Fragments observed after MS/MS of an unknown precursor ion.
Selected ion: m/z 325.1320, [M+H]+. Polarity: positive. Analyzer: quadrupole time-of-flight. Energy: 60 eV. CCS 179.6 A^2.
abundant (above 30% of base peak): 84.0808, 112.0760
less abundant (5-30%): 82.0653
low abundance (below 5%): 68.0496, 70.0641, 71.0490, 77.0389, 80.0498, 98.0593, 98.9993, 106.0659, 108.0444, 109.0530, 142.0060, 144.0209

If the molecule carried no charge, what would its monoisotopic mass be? 324.1241
Can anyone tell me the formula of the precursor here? C16H22ClN2O3+
Which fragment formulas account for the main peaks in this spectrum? 112.0760 C6H10NO+, 84.0808 C5H10N+, 82.0653 C5H8N+
Which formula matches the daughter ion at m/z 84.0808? C5H10N+
What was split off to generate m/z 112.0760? C10H12ClNO2
Diagnostic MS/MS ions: 84.0808 = tetrahydropyridinium (piperidine type)
What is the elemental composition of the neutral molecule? C16H21ClN2O3
Rings/DBs: 7
Functional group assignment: amide; lactam; benzene ring; aryl chloride
Name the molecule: N-[3-chloro-2-(propan-2-yloxy)phenyl]-1-methyl-6-oxopiperidine-2-carboxamide
Tentative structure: CC(C)Oc1c(Cl)cccc1NC(=O)C1CCCC(=O)N1C
